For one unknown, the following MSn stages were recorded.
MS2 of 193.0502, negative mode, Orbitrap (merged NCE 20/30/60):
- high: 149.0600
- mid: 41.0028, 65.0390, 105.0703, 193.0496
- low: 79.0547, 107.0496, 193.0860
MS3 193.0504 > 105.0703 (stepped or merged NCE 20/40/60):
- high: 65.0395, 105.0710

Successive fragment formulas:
C10H9O4- -(C2O4)-> C8H9-
adduct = [M-H]-
formula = C10H10O4
smiles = c12cc(O)ccc1C(CC(=O)O)CO2
